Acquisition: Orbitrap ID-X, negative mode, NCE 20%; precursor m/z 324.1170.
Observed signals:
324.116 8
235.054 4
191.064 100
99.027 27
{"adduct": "[M-H]-", "neutral_mass": "325.1249", "formula": "C18H19N3OS", "groups": "amide; benzene ring; thiazole", "smiles": "CC(C)c1nc(-n2cccc2)sc1C(=O)NCc1ccccc1", "name": "N-BENZYL-4-(PROPAN-2-YL)-2-(1H-PYRROL-1-YL)-1,3-THIAZOLE-5-CARBOXAMIDE"}
